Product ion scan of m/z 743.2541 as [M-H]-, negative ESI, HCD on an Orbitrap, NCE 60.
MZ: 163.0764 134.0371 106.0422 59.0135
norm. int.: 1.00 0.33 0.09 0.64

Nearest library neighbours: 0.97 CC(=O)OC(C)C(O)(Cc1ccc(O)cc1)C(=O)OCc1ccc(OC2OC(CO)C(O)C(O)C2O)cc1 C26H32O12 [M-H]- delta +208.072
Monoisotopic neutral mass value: 744.2629
Empirical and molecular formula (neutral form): C37H44O16
Major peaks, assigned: 163.0764 C10H11O2-; 134.0371 C8H6O2-; 106.0422 C7H6O-; 59.0135 C2H3O2-
Into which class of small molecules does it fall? Organooxygen compounds / Carbohydrates and carbohydrate conjugates
Structure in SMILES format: CC(=O)OC(C)C(O)(Cc1ccc(O)cc1)C(=O)OC(C)C(O)(Cc1ccc(O)cc1)C(=O)OCc1ccc(OC2OC(CO)C(O)C(O)C2O)cc1
